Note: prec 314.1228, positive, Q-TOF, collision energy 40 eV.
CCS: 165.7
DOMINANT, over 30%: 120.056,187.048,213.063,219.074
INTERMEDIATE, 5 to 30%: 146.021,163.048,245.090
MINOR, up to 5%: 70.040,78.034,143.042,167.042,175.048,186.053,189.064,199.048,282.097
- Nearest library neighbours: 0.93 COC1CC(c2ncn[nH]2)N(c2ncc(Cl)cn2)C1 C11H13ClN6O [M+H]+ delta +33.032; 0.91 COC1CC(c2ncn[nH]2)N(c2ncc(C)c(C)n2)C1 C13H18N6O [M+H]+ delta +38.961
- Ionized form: [M+H]+
- Formulas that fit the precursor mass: C13H14F3N5O (+1.5 ppm), C10H16ClN9O (-3.5 ppm), C11H20FNO8 (-5.7 ppm), C10H18F3N5OS (-9.2 ppm), C12H22Cl2FN3O (+10.0 ppm); 38 CHNOPSFCl formulas within 10 ppm
- Which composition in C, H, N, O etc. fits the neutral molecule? C13H14F3N5O
- Top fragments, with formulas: 213.063 C10H8F3N2+; 187.048 C8H6F3N2+; 120.056 C6H6N3+
- What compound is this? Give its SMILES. COC1CC(c2ncn[nH]2)N(c2ccc(C(F)(F)F)cn2)C1
